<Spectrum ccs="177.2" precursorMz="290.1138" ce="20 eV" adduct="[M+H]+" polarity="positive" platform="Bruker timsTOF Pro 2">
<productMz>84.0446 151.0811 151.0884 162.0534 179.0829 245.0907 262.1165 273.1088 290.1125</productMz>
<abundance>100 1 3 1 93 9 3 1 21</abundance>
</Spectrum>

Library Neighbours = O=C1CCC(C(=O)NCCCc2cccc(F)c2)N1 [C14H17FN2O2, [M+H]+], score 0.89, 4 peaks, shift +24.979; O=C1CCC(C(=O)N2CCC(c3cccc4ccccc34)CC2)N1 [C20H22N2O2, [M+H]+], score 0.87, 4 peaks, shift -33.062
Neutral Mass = 289.1063
Candidate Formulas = C14H15N3O4 (+0.9 ppm), C8H16N7O3P (+4.5 ppm), C8H17F2N3O6 (-7.0 ppm); 32 CHNOPSFCl formulas within 10 ppm
Formula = C14H15N3O4
Fragments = 262.1165 C13H16N3O3+; 245.0907 C13H13N2O3+; 179.0829 C9H11N2O2+; 84.0446 C4H6NO+
Neutral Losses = CO (carbon monoxide) to 262.1165; CH3NO (formamide (or NH3 + CO)) to 245.0907
Smiles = CC1Oc2ccc(NC(=O)C3CCC(=O)N3)cc2NC1=O
Name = N-(2-methyl-3-oxo-3,4-dihydro-2H-1,4-benzoxazin-6-yl)-5-oxopyrrolidine-2-carboxamide
